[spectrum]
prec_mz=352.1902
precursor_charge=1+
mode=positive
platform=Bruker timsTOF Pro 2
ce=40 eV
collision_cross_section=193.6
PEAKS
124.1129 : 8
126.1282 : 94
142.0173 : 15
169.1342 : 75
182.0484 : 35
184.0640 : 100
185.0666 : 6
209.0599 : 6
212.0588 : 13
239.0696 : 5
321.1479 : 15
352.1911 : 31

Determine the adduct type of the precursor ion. [M+H]+. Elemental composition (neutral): C17H26ClN5O. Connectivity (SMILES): CN1CCC(C)(CNC(=O)c2nc(N3CCCC3)ncc2Cl)CC1.
